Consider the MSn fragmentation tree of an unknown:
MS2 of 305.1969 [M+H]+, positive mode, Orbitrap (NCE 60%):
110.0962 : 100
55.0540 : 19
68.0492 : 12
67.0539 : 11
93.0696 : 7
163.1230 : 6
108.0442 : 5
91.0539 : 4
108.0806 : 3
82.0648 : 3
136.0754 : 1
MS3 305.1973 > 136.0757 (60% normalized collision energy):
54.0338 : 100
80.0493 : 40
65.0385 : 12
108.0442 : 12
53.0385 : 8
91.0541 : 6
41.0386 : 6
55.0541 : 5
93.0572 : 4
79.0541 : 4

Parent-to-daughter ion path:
C16H25N4O2+ -(C8H15N3O)-> C8H10NO+
1. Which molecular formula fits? C16H24N4O2
2. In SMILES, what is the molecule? COCc1cn(C2CC3CCC(C2)N3C(=O)C2CCC2)nn1
